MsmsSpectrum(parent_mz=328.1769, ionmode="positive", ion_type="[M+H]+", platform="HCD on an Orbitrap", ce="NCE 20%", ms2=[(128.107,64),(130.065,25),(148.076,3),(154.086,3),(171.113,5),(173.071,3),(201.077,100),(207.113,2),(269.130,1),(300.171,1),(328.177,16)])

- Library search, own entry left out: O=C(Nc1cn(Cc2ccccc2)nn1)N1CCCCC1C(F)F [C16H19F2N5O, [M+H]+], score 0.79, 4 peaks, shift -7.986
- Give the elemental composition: C17H21N5O2
- State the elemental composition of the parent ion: C17H22N5O2+
- Candidate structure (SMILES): O=C(NCc1cn(-c2ccccc2)nn1)N1CCC2(CCOC2)C1
